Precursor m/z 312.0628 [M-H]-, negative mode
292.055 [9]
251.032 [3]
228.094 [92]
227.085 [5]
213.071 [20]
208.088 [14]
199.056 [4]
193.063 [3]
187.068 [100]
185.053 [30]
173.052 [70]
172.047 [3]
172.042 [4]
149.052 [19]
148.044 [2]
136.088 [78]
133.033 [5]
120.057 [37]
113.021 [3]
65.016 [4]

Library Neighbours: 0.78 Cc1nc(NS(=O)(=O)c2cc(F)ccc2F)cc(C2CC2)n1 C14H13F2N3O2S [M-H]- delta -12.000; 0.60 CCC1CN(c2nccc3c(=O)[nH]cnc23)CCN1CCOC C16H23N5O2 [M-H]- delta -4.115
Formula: C13H13F2N3O2S
Precursor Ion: C13H12F2N3O2S-
Neutral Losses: FH (hydrogen fluoride) to 292.055
Smiles: c1(NS(=O)(=O)c2ccc(F)cc2F)cc(CC)nc(C)n1
Instrument: Bruker timsTOF Pro 2
Collision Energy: 40 eV
Ccs: 167.1
